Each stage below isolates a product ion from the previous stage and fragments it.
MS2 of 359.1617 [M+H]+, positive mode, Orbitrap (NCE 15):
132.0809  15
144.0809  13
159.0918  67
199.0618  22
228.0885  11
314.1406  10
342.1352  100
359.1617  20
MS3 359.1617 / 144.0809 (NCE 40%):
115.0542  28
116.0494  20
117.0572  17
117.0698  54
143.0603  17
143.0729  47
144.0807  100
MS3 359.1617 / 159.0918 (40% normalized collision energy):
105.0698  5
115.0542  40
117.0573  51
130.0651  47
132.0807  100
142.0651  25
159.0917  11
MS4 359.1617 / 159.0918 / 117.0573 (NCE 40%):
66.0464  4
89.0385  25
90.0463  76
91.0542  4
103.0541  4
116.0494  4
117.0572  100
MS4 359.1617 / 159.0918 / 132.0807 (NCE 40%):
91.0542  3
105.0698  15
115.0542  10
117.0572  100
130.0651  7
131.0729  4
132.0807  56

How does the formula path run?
C20H19N6O+, minus C10H9N5O gives C10H10N+
C20H19N6O+, minus C10H8N4O gives C10H11N2+, minus C2H4N gives C8H7N+
C20H19N6O+, minus C10H8N4O gives C10H11N2+, minus CHN gives C9H10N+
Q: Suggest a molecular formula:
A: C20H18N6O
Q: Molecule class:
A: Tryptamines and derivatives
Q: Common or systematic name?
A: Rhosin
Q: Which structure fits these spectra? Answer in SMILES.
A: NC(Cc1c[nH]c2ccccc12)C(=O)NN=Cc1ccc2nccnc2c1
